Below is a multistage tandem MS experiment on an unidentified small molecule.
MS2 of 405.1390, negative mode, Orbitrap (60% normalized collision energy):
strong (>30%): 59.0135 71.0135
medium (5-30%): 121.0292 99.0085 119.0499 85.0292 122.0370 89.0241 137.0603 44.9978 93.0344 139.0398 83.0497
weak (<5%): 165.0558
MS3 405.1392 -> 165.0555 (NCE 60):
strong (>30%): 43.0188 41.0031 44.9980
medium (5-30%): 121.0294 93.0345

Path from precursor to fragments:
C17H25O11- -(C8H16O8)-> C9H9O3-
1. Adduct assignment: [M-H]-
2. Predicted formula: C17H26O11
3. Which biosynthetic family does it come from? Terpenoids > Monoterpenoids
4. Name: 8-O-Acetylharpagide
5. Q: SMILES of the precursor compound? CC(=O)OC1(C)CC(O)C2(O)C=COC(OC3OC(CO)C(O)C(O)C3O)C12
6. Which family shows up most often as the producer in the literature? Lamiaceae
